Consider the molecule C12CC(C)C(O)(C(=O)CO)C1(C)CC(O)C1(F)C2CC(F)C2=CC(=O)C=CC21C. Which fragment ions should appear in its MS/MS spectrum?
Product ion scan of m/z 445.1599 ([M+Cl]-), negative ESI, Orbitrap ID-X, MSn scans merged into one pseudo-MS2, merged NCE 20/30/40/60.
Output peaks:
305.1172 4
310.0991 2
379.1712 19 C21H25F2O4-
445.1583 100
